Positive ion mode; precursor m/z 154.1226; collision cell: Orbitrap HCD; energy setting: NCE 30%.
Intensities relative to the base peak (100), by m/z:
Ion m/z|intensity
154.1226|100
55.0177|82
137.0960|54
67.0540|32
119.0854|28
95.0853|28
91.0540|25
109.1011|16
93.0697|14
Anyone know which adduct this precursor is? [M+H-H2O]+. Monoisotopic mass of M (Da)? 171.1259. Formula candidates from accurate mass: C9H17NO2 (-0.2 ppm). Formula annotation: C9H17NO2. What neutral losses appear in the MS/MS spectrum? H3N (ammonia) to 137.0960. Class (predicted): Carboxylic acids and derivatives / Amino acids, peptides, and analogues. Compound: gabapentin. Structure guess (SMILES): NCC1(CC(=O)O)CCCCC1.
